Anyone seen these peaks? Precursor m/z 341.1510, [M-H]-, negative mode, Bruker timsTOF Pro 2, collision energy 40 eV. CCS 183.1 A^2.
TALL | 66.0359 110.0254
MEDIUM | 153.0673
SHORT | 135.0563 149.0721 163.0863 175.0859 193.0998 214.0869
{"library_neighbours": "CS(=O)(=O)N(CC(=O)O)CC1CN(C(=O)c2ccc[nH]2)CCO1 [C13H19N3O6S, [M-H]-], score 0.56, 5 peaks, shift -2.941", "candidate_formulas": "C19H22N2O4 (+0.9 ppm), C13H28Cl2N4O2 (-1.9 ppm), C17H27FN2S2 (-4.9 ppm), C14H28F2N2OS2 (-8.3 ppm), C16H26N2O4S (-8.9 ppm); 57 CHNOPSFCl formulas within 10 ppm", "formula": "C19H22N2O4", "rdbe": "10", "groups": "carboxylic acid; amide; benzene ring; morpholine", "smiles": "O=C(O)CC1CN(C(=O)c2cccn2CCc2ccccc2)CCO1", "name": "2-{4-[1-(2-phenylethyl)-1H-pyrrole-2-carbonyl]morpholin-2-yl}acetic acid"}
